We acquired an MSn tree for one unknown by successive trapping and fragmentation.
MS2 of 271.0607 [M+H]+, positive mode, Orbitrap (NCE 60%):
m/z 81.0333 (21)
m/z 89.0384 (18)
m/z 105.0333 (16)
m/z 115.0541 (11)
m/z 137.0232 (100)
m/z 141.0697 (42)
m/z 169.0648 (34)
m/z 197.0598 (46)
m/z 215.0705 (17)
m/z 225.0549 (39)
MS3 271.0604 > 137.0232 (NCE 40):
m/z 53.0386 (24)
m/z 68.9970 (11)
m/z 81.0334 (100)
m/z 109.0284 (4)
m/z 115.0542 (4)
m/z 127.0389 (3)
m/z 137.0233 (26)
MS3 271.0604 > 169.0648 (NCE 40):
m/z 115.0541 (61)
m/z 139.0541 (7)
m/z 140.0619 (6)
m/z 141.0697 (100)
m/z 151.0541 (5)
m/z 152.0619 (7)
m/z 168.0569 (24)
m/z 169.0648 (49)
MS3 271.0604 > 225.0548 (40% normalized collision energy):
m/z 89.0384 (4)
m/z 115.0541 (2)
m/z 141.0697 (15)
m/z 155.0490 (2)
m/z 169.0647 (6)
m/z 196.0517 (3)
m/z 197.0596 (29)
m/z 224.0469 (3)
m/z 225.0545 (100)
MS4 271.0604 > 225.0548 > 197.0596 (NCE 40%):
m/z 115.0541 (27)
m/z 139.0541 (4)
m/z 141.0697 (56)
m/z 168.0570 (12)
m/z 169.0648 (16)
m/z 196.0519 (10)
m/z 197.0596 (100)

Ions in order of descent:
C15H11O5+ -(C8H6O2)-> C7H5O3+
C15H11O5+ -(CH2O2)-> C14H9O3+ -(CO)-> C13H9O2+
1. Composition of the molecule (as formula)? C15H10O5
2. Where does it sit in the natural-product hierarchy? Shikimates and Phenylpropanoids > Flavonoids
3. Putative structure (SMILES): O=C1C(=Cc2ccc(O)c(O)c2)Oc2cc(O)ccc21
4. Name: Sulfuretin
5. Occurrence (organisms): Toxicodendron vernicifluum, Dalbergia odorifera, among others
